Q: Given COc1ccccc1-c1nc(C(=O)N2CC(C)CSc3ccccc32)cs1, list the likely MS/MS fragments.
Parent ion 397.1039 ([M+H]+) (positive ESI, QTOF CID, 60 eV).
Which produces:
mass/charge	RA
91.055	77
119.050	53
133.053	58
137.006	56
146.061	66
175.009	78
190.033	100
218.028	88
Ion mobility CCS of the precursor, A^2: 191.6
